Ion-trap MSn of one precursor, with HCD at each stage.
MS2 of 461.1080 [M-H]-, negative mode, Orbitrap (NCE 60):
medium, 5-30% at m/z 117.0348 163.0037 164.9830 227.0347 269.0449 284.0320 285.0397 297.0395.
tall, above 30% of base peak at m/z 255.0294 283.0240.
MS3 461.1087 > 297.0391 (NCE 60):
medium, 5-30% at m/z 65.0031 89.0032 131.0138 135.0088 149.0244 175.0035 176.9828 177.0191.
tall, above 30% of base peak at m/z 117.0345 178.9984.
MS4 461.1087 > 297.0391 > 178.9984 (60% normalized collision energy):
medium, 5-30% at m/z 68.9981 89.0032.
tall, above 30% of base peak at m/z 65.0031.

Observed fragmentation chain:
C22H21O11- -(C6H12O5)-> C16H9O6-
1. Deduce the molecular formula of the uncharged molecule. C22H22O11
2. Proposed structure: COc1c(OC2OC(CO)C(O)C(O)C2O)cc2oc(-c3ccc(O)cc3)cc(=O)c2c1O
3. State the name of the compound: Homoplantaginin
4. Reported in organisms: Salvia rosmarinus, Scutellaria albida, Salvia officinalis and others
